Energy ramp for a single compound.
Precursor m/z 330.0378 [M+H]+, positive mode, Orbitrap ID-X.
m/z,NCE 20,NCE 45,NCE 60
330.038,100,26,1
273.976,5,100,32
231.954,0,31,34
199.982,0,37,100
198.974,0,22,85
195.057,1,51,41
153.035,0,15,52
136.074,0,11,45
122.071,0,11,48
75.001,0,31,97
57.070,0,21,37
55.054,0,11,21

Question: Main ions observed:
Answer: 273.976 C7H9BrN5S+, 195.057 C7H9N5S+, 57.070 C4H9+, 55.054 C4H7+
Question: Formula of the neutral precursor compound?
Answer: C11H16BrN5S
Question: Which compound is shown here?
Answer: N-[5-(4-bromo-1,5-dimethyl-1H-pyrazol-3-yl)-1,3,4-thiadiazol-2-yl]-N-isobutylamine
Question: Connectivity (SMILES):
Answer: Cc1c(Br)c(-c2nnc(NCC(C)C)s2)nn1C
